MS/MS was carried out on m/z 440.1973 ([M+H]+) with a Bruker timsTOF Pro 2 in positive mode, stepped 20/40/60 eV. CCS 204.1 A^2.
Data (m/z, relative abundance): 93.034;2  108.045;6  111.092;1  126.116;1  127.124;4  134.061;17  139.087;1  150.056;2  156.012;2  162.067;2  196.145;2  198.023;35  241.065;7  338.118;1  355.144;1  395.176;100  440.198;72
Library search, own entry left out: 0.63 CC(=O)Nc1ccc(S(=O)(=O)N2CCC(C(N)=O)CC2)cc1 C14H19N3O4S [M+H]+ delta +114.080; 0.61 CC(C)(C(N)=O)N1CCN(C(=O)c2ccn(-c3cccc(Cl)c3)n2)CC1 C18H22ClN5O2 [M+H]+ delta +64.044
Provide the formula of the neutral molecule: C19H29N5O5S
Fragment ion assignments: 395.176 C18H27N4O4S+, 198.023 C8H8NO3S+, 134.061 C8H8NO+, 127.124 C7H15N2+, 108.045 C6H6NO+
Which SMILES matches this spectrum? CC(=O)Nc1ccc(S(=O)(=O)N(C)CC(=O)N2CCN(C(C)(C)C(N)=O)CC2)cc1
